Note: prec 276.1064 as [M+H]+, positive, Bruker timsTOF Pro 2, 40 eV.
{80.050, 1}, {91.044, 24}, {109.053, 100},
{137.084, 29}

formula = C15H17NO2S
fragments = 137.084 C8H11NO+, 109.053 C6H7NO+
smiles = C(C)Oc1cccc(CS(=O)Cc2ccccc2)n1
